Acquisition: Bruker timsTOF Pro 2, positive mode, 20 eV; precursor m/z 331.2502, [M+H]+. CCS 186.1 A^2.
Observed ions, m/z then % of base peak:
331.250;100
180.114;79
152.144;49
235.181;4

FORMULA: C19H30N4O
FRAGMENTS: 235.181 C14H23N2O+, 180.114 C9H14N3O+, 152.144 C10H18N+
SMILES: Cc1cc(C)n(CCCNC(=O)N2CC3CC4CC(C3)CC2C4)n1
